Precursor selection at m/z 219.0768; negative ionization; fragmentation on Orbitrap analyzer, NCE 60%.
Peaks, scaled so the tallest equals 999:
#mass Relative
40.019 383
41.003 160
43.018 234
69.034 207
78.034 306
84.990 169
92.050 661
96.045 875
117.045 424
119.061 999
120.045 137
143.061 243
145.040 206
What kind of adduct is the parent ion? [M-H]-. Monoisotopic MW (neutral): 220.0848. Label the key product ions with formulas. 119.061 C7H7N2-; 96.045 C5H6NO-; 92.050 C6H6N-. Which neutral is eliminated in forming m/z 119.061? C4H4O3. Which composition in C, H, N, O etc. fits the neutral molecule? C11H12N2O3. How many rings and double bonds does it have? 7. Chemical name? 1-(pyridine-4-carbonyl)pyrrolidine-2-carboxylic acid. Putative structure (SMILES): O=C(O)C1CCCN1C(=O)c1ccncc1.
